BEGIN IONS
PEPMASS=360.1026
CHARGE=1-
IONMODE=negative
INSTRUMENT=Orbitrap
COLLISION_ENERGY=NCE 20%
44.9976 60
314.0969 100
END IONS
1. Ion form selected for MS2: [M+HCOO]-
2. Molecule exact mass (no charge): 315.1041
3. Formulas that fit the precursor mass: C16H17N3O2S (+0.8 ppm), C10H23Cl2N5S (-2.3 ppm), C11H18ClN7S (+3.5 ppm), C13H15F2N3O4 (+4.2 ppm), C21H14FNO (-4.9 ppm); 24 CHNOPSFCl formulas within 5 ppm
4. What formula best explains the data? C16H17N3O2S
5. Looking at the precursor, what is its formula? C17H18N3O4S-
6. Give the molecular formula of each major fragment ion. 314.0969 C16H16N3O2S-
7. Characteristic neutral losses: CH2O2 (formic acid from the adduct) to 314.0969
8. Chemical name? N-[2-(3,4-dimethoxyphenyl)ethyl]thieno[2,3-d]pyrimidin-4-amine
9. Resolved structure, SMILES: c12ncnc(NCCc3ccc(OC)c(OC)c3)c1ccs2
